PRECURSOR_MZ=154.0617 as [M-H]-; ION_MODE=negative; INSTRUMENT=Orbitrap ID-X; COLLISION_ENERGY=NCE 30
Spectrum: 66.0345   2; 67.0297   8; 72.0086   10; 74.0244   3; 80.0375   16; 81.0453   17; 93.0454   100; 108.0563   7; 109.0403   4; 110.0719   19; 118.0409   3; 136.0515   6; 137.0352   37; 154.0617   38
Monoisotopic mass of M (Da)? 155.0695
Write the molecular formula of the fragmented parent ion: C6H8N3O2-
Give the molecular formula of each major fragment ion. 137.0352 C6H5N2O2-, 110.0719 C5H8N3-, 108.0563 C5H6N3-, 93.0454 C5H5N2-, 81.0453 C4H5N2-, 80.0375 C4H4N2-, 72.0086 C2H2NO2-, 67.0297 C3H3N2-
Give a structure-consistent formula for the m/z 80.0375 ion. C4H4N2-
Losses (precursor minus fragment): H3N (ammonia) to 137.0352; CO2 (carbon dioxide) to 110.0719; CH2O2 (formic acid (or H2O + CO)) to 108.0563
Which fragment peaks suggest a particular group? 74.0244 = glycinate
From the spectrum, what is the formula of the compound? C6H9N3O2
double_bond_equivalents: 4
Chemotaxonomic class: Organic acids and derivatives > Carboxylic acids and derivatives > Amino acids, peptides, and analogues
What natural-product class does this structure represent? Amino acids and Peptides / Small peptides / Aminoacids
Structural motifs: carboxylic acid; primary amine; imidazole
Identify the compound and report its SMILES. NC(Cc1cnc[nH]1)C(=O)O
Can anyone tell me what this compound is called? L-histidine
